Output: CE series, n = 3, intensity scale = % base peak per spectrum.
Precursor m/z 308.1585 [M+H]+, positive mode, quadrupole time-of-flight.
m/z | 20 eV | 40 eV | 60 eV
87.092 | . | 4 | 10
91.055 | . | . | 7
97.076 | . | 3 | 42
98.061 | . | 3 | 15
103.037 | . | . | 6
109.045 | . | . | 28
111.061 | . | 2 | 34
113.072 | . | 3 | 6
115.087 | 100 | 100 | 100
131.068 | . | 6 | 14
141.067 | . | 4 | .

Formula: C13H20F3N3O2
Smiles: CN1CCC(NC(=O)NC2CCCC(C(F)(F)F)C2)C1=O
Name: 3-(1-methyl-2-oxopyrrolidin-3-yl)-1-[3-(trifluoromethyl)cyclohexyl]urea
